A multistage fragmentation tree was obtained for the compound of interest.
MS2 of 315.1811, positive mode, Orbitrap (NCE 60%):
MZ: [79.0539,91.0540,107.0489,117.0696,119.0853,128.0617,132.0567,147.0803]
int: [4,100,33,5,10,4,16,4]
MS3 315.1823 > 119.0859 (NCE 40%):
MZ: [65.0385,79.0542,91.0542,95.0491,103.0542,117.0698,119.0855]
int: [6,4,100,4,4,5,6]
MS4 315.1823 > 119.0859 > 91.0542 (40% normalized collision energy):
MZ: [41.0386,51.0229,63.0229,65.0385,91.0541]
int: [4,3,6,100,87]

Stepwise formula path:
C17H23N4O2+ -(C8H12N4O2)-> C9H11+ -(C2H4)-> C7H7+
Question: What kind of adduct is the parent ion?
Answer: [M+H]+
Question: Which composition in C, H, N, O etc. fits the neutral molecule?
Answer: C17H22N4O2
Question: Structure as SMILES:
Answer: c1ccc(OC2CC2)c(Cn2cc(CN3CCOCC3)nn2)c1
